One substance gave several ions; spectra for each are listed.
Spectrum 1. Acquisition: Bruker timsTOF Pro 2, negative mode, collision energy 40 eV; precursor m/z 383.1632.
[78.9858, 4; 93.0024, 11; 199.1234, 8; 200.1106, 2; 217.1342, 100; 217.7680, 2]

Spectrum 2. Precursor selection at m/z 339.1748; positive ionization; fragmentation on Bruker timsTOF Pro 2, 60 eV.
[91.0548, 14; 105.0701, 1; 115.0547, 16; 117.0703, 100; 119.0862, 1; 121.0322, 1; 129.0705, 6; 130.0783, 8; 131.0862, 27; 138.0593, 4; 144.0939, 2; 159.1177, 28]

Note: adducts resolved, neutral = 338.1650 from 383.1632 as [M+HCOO]-; 338.1675 from 339.1748 as [M+H]+.
Q: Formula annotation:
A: C17H26N2O3S
Q: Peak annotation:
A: from the [M+HCOO]- precursor, 217.1342 C13H17N2O-; 199.1234 C13H15N2-; 93.0024 C2H5O2S-; 78.9858 CH3O2S-
Q: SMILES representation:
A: CCS(=O)(=O)CCNC(=O)NC(C)c1ccc2c(c1)CCCC2
